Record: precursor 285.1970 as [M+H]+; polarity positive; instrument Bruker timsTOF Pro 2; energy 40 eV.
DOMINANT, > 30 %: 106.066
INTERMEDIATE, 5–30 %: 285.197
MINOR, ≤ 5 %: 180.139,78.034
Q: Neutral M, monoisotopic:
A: 284.1889
Q: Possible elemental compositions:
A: C18H24N2O (+3.0 ppm), C8H25FN8S (-3.4 ppm), C15H28N2OS (-8.8 ppm); 11 CHNOPSFCl formulas within 10 ppm
Q: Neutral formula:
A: C18H24N2O
Q: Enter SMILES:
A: c1ccncc1CCNC(=O)C12CC3CC(CC(C3)C1)C2
Q: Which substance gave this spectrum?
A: N-[2-(pyridin-3-yl)ethyl]adamantane-1-carboxamide
